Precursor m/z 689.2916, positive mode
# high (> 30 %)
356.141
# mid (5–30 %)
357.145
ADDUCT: [2M+Na]+
FORMULA: C17H23N3O2S
INSTRUMENT: Bruker timsTOF Pro 2
COLLISION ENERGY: 20 eV
CCS: 248.7
